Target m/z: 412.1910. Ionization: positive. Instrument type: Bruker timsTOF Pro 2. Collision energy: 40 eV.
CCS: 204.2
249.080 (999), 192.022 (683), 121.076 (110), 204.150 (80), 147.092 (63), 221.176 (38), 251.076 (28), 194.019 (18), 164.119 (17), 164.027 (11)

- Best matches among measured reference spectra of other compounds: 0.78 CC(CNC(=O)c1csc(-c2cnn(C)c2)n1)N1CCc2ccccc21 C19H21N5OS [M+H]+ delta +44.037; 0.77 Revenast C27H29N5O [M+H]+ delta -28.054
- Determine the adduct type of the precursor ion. [M+H]+
- Mass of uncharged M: 411.1826
- Determine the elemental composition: C22H26ClN5O
- Major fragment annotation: 249.080 C13H14ClN2O+, 192.022 C10H7ClNO+, 121.076 C7H9N2+
- Total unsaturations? 12
- Please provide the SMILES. Cc1[nH]c2ccc(Cl)cc2c1C(=O)NC(C)CN1CCN(c2ccccn2)CC1
